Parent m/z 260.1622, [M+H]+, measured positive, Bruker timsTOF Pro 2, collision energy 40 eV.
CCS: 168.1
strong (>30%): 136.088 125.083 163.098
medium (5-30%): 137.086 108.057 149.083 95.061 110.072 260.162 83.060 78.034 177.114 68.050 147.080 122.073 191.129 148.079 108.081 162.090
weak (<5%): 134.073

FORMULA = C12H17N7
SMILES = c1c(C)nc(N)nc1NC1CCc2nc(C)nn2C1
